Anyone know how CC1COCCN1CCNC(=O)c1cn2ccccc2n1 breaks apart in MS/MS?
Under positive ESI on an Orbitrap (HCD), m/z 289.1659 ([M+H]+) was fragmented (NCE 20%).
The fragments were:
Tall [> 30 %]: 188.0818 [C10H10N3O+] / 289.1658 [C15H21N4O2+] | Medium [5–30 %]: 72.0806 [C4H10N+] / 97.0646 [C6H9O+] / 218.0926 | Short [≤ 5 %]: 132.0444 / 152.0679
